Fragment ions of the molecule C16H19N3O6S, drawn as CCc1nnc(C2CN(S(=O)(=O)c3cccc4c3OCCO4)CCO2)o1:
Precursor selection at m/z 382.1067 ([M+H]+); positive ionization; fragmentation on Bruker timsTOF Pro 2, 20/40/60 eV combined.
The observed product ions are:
382.1080 <100>
107.0136 <82>
135.0450 <48>
199.0069 <19>
183.0120 <9>
166.0985 <6>
152.0829 <5>
99.0560 <5>
Collision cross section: 182.8
